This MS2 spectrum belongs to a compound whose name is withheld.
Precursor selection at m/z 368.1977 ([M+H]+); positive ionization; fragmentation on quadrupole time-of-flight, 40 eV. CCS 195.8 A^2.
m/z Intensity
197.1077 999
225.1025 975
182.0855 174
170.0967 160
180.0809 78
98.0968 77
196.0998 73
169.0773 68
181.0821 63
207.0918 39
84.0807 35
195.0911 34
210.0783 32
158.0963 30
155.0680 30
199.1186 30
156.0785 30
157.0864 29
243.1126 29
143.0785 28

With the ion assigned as [M+H]+, the free molecule has mass 368.1977 - 1.0073 = 367.1904.
Searched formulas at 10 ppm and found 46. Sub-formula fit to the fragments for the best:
C12H27FN7O3P +2.0 ppm, 95%
C19H30NO4P -2.2 ppm, 93%
C21H25N3O3 +2.3 ppm, 97%
C11H23F2N9O3 +3.4 ppm, 94%
Coverage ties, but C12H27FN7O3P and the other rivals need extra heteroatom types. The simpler C21H25N3O3 is right (+2.3 ppm; RDBE 11).
Reading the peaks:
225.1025 C14H13N2O+, loss of C7H13NO2
197.1077 C13H13N2+, loss of C8H13NO3
196.0998 C13H12N2+, loss of C8H14NO3
182.0855 C12H10N2+, loss of C9H16NO3
180.0809 C13H10N+, loss of C8H16N2O3
169.0773 C11H9N2+, loss of C10H17NO3
98.0968 C6H12N+, loss of C15H14N2O3
Matched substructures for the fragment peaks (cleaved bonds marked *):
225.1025 *C(=O)c1cnn(-c2ccccc2C)c1C1CC1
197.1077 *c1cnn(-c2ccccc2C)c1C1CC1
196.0998 *c1cnn(-c2ccccc2C)c1C1CC1
182.0855 *c1ccccc1-n1ncc(*)c1C1CC1
Everything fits C1(c2c(C(=O)OCC(=O)N3CCCCC3)cnn2-c2ccccc2C)CC1, a C21H25N3O3 molecule.
